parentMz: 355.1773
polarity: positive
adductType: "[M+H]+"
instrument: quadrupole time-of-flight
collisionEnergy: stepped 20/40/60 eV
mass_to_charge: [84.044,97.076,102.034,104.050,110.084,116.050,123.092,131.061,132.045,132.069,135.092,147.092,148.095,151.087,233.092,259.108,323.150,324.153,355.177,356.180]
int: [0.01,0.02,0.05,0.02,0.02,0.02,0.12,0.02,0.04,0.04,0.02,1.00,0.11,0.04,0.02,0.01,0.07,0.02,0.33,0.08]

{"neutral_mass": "354.1692", "precursor_ion": "C19H23N4O3+", "fragments": "323.150 C18H19N4O2+, 151.087 C8H11N2O+, 147.092 C9H11N2+, 132.069 C8H8N2+, 132.045 C8H6NO+, 123.092 C7H11N2+, 102.034 C7H4N+", "neutral_losses": "CH4O (methanol) to 323.150", "formula": "C19H22N4O3", "rdbe": "11", "groups": "amide; methoxy; nitrile; benzene ring; pyrrolidine; imidazole", "smiles": "C1(c2nc(C)c(C)[nH]2)CC(OC)CN1C(=O)COc1ccc(C#N)cc1"}
